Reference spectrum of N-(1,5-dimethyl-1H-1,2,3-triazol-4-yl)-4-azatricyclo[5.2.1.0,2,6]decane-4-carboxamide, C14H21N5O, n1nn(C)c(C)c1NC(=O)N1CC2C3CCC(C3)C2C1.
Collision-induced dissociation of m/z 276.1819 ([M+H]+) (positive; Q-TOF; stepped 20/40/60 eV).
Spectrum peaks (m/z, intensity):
{77.0389, 67}, {79.0546, 92}, {83.0606, 32}, {91.0546, 50}, {93.0704, 139}
{111.0558, 37}, {121.1016, 88}, {136.1130, 38}, {138.1284, 307}, {139.0621, 552}
{164.1079, 223}, {205.1709, 186}, {276.1827, 999}
CCS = 168.1
